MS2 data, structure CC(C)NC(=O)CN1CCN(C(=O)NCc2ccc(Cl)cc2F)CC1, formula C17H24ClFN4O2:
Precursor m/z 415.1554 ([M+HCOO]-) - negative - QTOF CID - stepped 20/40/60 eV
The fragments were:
mz | 128.991 | 164.999 | 183.997 | 184.146 | 209.141 | 349.144 | 369.150
Abund | 3 | 2 | 4 | 52 | 5 | 22 | 100
ann | C6H3ClF- | - | C8H4ClFNO- | C9H18N3O- | C10H17N4O- | C17H22ClN4O2- | C17H23ClFN4O2-
